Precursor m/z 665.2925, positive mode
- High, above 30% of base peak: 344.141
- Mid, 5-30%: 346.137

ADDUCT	[2M+Na]+
FORMULA	C16H23N3O2S
INSTRUMENT	Bruker timsTOF Pro 2
COLLISION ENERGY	20 eV
CCS	264.5
